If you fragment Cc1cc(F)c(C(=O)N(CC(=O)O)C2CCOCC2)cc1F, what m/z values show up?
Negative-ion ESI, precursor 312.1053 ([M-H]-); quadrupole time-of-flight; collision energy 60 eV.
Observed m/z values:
{107.0301[999] (C7H4F-)|127.0361[195] (C7H5F2-)|87.0239[112] (C7H3-)|162.0364[61] (C9H5FNO-)|86.0160[28] (C7H2-)|175.0439[24] (C10H6FNO-)|163.0443[22] (C9H6FNO-)}
Ion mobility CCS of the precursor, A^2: 173.8
